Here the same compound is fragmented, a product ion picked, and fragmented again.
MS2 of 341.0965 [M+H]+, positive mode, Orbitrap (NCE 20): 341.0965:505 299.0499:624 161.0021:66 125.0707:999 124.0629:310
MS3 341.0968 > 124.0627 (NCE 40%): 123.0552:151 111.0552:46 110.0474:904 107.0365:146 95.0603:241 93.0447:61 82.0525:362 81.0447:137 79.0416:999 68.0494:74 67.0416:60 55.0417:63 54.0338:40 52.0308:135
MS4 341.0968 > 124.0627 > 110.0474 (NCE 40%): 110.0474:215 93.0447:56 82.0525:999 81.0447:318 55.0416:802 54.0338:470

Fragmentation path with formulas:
C15H18FN2O4S+ -(C9H10FO3S)-> C6H8N2O+ -(CH2)-> C5H6N2O+
1. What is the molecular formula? C15H17FN2O4S
2. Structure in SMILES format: c1ccc(NS(=O)(=O)c2cc(F)ccc2OC(C)C)c(OC)n1
